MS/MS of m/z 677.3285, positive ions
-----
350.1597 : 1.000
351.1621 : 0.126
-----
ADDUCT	[2M+Na]+
FORMULA	C17H21N5O2
FRAGMENTS	350.1597 C17H21N5NaO2+
INSTRUMENT	Bruker timsTOF Pro 2
COLLISION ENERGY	20/40/60 eV combined
CCS	257.9
